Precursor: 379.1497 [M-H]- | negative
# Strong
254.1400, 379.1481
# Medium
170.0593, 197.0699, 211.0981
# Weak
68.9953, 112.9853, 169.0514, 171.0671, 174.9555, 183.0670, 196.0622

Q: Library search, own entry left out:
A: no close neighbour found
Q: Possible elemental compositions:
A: C19H25FN2O3S (0.0 ppm), C17H19F3N6O (-0.7 ppm), C12H22F2N8O2S (+4.0 ppm), C20H26FO4P (+4.5 ppm), C18H30ClFO3S (-4.9 ppm); 54 CHNOPSFCl formulas within 5 ppm
Q: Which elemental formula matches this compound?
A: C17H19F3N6O
Q: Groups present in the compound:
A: urea; pyrrolidine; imidazole; trifluoromethyl
Q: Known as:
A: Upadacitinib
Q: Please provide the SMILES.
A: CCC1CN(C(=O)NCC(F)(F)F)CC1c1cnc2cnc3[nH]ccc3n12
Q: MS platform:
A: Orbitrap ID-X
Q: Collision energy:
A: merged NCE 20/30/60
